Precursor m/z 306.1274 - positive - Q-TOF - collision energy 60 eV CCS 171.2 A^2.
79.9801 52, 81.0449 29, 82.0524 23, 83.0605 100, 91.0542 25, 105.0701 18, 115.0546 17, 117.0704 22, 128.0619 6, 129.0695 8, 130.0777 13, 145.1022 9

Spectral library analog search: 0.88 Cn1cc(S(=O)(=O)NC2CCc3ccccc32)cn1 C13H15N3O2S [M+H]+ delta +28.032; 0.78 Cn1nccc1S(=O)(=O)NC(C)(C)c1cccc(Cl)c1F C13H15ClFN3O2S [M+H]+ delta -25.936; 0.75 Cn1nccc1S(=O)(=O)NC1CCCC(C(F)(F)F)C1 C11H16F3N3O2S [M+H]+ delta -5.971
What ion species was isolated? [M+H]+
Possible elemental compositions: C10H22F2NO5P (-0.8 ppm), C15H19N3O2S (+1.1 ppm), C16H20NO3P (+6.7 ppm); 40 CHNOPSFCl formulas within 10 ppm
Formula: C15H19N3O2S
Identify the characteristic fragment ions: 91.0542 = benzyl/tropylium
Please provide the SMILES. C1(NS(=O)(=O)c2cnn(C)c2)CC(C)(C)c2ccccc21
